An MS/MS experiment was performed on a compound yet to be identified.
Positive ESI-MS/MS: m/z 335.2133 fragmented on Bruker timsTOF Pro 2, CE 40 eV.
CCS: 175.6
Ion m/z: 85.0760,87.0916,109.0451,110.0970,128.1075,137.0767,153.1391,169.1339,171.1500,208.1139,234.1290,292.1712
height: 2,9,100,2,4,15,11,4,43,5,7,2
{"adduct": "[M+H]+", "neutral_mass": "334.2057", "precursor_ion": "C19H28FN2O2+", "formula": "C19H27FN2O2", "smiles": "C1(O)CCCC1N1CCN(C(=O)C(C)Cc2cccc(F)c2)CC1"}
